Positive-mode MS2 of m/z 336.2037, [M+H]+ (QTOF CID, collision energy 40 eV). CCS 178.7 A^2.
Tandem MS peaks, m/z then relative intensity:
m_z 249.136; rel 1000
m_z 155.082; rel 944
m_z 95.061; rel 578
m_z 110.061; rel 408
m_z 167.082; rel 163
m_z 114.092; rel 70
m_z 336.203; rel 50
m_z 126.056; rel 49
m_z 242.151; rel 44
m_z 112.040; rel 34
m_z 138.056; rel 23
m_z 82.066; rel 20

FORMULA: C16H25N5O3
SMILES: O1CCN(CCN2CC(C(=O)NCc3c[nH]nc3C)CC2=O)CC1
